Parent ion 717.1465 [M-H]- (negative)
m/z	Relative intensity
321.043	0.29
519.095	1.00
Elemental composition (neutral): C36H30O16
Write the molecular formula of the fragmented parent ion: C36H29O16-
Determine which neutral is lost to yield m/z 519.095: C9H10O5
Class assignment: Phenylpropanoids and polyketides > Stilbenes
What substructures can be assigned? carboxylic acid, ester, phenol, benzene ring
Predicted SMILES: O=C(C=Cc1ccc(O)c(O)c1C(=Cc1ccc(O)c(O)c1)C(=O)OC(Cc1ccc(O)c(O)c1)C(=O)O)OC(Cc1ccc(O)c(O)c1)C(=O)O
Compound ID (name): Salvianolic acid E
Known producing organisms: Salvia miltiorrhiza
Instrument: Orbitrap ID-X
CE: NCE 15%
